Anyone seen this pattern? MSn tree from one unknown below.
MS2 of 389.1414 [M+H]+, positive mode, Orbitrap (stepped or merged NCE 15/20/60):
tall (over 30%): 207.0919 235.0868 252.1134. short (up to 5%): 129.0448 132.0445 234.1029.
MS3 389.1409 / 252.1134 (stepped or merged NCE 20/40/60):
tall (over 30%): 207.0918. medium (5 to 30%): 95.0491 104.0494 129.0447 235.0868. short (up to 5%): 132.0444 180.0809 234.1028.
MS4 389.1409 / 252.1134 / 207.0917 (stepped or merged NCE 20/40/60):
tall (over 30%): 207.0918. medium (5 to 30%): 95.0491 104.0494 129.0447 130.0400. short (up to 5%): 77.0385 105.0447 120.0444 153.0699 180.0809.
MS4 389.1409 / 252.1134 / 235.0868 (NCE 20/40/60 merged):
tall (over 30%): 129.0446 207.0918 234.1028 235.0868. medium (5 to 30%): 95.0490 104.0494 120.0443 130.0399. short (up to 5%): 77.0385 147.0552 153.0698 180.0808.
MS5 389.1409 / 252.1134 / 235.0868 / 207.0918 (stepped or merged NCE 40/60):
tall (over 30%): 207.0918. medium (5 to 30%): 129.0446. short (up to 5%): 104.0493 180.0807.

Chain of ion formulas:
C22H18FN4O2+, minus C7H4FNO gives C15H14N3O+, minus CH3NO gives C14H11N2+
C22H18FN4O2+, minus C7H4FNO gives C15H14N3O+, minus H3N gives C15H11N2O+, minus CO gives C14H11N2+
Question: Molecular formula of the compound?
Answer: C22H17FN4O2
Question: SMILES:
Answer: O=C(Nc1ccccc1F)NC1N=C(c2ccccc2)c2ccccc2NC1=O
